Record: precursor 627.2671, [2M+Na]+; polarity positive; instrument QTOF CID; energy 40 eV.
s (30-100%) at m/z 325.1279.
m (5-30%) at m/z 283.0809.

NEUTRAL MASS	302.1379
PRECURSOR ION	C30H36N8NaO6+
FRAGMENTS	325.1279 C15H18N4NaO3+; 283.0809 C12H12N4NaO3+
FORMULA	C15H18N4O3
RDBE	9
GROUPS	ester; amide; benzene ring
SMILES	CC(C)OC(=O)CCNC(=O)c1cnn(-c2ccccc2)n1
